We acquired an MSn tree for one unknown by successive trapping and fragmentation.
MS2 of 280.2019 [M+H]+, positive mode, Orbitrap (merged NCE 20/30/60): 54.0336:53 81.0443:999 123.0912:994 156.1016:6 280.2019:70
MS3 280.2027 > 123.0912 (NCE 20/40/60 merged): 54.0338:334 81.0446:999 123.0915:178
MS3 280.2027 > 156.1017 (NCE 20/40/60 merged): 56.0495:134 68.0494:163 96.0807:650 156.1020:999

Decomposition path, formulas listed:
C15H26N3O2+ -(C8H15NO2)-> C7H11N2+
C15H26N3O2+ -(C7H12N2)-> C8H14NO2+
- Composition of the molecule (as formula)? C15H25N3O2
- Structure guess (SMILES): CC(C)n1cc(CN2CCCC(CCC(=O)O)C2)cn1
